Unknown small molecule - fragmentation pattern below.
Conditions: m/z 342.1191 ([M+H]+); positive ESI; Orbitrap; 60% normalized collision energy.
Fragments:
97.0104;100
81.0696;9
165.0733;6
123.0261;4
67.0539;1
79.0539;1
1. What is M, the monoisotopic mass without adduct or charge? 341.1119
2. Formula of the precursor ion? C16H24NO3S2+
3. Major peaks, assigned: 165.0733 C10H13S+, 123.0261 C7H7S+, 97.0104 C5H5S+, 81.0696 C6H9+
4. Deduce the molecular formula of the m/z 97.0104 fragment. C5H5S+
5. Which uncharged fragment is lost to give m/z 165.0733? C6H11NO3S
6. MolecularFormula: C16H23NO3S2
7. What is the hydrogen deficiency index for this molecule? 6
8. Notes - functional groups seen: amide, pyrrolidine, thiophene
9. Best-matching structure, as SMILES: O=C(N1CCC(S(C)(=O)=O)C1)C1(c2cccs2)CCCCC1
